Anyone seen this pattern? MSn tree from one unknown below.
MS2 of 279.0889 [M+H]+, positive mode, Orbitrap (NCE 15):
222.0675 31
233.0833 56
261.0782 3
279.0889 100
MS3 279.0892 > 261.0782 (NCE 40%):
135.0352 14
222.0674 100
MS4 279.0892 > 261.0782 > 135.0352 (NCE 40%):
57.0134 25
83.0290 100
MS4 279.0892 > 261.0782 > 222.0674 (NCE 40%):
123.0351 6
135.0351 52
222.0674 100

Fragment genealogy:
C12H12FN4O3+ -(H2O)-> C12H10FN4O2+ -(C2HN)-> C10H9FN3O2+
- Empirical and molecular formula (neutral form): C12H11FN4O3
- In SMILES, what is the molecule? Cc1nc(C(=O)NCC(=O)O)nn1-c1ccc(F)cc1
